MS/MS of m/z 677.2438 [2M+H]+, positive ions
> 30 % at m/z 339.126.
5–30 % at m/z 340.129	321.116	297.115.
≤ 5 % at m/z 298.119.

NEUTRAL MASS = 338.1179
FORMULA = C18H15FN4O2
INSTRUMENT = Bruker timsTOF Pro 2
COLLISION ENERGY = stepped 20/40/60 eV
CCS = 242.4
